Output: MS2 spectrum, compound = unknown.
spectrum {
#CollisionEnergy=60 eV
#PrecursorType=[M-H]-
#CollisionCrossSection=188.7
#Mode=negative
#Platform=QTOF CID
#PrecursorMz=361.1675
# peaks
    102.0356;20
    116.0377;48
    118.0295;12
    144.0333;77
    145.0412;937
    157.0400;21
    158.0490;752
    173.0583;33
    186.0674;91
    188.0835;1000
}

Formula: C21H22N4O2. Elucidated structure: CN(Cc1nc2ccccc2c(=O)[nH]1)C(=O)NCC1(c2ccccc2)CC1.
